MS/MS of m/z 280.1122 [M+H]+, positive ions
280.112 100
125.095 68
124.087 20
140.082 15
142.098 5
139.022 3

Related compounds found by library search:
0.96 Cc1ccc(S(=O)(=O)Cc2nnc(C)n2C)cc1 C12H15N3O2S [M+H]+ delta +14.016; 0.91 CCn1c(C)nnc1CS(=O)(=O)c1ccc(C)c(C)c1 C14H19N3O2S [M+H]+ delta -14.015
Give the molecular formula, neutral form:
C13H17N3O2S
Precursor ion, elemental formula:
C13H18N3O2S+
What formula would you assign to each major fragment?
124.087 C6H10N3+
Best-matching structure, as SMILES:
CCc1nnc(CS(=O)(=O)c2ccc(C)cc2)n1C
MS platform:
Bruker timsTOF Pro 2
CE:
20 eV
Collision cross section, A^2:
162.8
